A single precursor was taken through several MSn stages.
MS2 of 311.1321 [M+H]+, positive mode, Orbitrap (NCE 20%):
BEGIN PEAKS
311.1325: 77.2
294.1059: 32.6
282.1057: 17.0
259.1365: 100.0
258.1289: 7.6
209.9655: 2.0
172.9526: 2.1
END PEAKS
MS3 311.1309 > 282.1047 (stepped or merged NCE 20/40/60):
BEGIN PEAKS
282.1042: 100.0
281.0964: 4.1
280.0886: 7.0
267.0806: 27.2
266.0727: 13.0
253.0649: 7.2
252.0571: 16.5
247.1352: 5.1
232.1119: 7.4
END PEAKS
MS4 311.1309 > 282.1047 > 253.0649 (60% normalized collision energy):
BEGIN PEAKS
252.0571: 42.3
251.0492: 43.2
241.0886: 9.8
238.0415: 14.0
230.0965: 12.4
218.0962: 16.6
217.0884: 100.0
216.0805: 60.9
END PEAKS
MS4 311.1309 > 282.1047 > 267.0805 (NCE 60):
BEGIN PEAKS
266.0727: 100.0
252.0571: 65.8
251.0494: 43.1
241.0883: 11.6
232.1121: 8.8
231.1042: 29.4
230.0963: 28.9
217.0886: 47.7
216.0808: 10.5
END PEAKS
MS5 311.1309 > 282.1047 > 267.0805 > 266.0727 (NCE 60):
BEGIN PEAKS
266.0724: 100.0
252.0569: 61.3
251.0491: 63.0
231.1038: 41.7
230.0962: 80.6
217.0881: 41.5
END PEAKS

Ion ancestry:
C19H20ClN2+ -(CH3N)-> C18H17ClN+ -(C2H5)-> C16H12ClN+
C19H20ClN2+ -(CH3N)-> C18H17ClN+ -(CH3)-> C17H14ClN+ -(H)-> C17H13ClN+
1. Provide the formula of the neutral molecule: C19H19ClN2
2. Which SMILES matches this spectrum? n1cccc2c1C(=C1CCNCC1)c1ccc(Cl)cc1CC2
3. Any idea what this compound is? Desloratadine
